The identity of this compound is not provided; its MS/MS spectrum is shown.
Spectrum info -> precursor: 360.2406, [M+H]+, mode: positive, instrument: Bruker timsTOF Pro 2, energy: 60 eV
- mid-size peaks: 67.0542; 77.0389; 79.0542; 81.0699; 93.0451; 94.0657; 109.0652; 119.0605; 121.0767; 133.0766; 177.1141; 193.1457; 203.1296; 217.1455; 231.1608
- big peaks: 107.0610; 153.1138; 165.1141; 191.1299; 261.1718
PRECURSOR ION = C19H30N5O2+
FORMULA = C19H29N5O2
SMILES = C12(C(=O)N3CCCC3)CCOCC1CN(c1nnc(CC)c(CC)n1)C2
NAME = 3-[7a-(pyrrolidine-1-carbonyl)-octahydropyrano[3,4-c]pyrrol-2-yl]-5,6-diethyl-1,2,4-triazine
